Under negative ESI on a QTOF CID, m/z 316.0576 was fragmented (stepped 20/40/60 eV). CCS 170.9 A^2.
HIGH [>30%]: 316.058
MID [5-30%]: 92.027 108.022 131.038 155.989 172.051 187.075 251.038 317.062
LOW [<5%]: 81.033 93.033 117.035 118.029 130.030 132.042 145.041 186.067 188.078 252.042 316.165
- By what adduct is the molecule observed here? [M-H]-
- What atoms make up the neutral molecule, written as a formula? C12H13F2N3O3S
- Write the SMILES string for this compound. N(c1ccnn1C)S(=O)(=O)c1ccc(OCC(F)F)cc1
- Structure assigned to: 4-(2,2-difluoroethoxy)-N-(1-methyl-1H-pyrazol-5-yl)benzene-1-sulfonamide
